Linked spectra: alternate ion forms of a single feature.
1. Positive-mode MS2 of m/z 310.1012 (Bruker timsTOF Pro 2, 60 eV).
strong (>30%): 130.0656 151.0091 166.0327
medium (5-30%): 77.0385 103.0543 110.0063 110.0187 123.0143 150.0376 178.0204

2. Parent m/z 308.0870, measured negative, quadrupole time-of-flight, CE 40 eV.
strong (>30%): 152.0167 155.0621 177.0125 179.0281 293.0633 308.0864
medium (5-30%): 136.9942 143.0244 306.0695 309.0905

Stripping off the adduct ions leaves 309.0939 from 310.1012 as [M+H]+; 309.0943 from 308.0870 as [M-H]-.
{"formula": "C17H15N3OS", "fragments": "from the [M+H]+ precursor, 178.0204 C8H6N2OS+, 130.0656 C9H8N+, 77.0385 C6H5+", "smiles": "CCc1cc2c(=O)[nH]c(Cc3c[nH]c4ccccc34)nc2s1", "name": "6-ethyl-2-[(1H-indol-3-yl)methyl]-3H,4H-thieno[2,3-d]pyrimidin-4-one"}
